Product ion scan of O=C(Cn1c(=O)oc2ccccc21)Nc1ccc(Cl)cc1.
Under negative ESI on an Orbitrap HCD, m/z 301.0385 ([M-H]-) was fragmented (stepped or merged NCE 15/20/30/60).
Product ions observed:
148.0396 100
120.0448 67 C7H6NO-
118.0292 14 C7H4NO-
150.0108 8
134.0241 7 C7H4NO2-
92.0500 6 C6H6N-
301.0379 4 C15H10ClN2O3-
257.0477 3 C14H10ClN2O-
93.0340 3
